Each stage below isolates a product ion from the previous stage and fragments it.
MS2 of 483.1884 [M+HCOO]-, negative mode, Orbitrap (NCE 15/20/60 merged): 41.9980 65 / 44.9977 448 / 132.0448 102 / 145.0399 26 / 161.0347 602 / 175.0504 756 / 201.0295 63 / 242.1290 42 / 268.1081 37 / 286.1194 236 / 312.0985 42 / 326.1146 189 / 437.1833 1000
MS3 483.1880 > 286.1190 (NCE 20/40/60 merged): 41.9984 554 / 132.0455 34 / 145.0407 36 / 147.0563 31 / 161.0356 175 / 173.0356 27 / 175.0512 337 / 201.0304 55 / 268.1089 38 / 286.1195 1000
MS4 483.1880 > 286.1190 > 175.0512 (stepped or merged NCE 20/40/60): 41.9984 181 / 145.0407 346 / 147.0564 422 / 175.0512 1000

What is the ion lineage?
C24H27N4O7- -(C9H11NO4)-> C15H16N3O3- -(C6H9NO)-> C9H7N2O2-
State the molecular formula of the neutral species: C23H26N4O5
Structure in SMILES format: O=C(CCn1c(=O)c2ccccc2n(CC(=O)NC2CCCC2)c1=O)NCc1ccco1
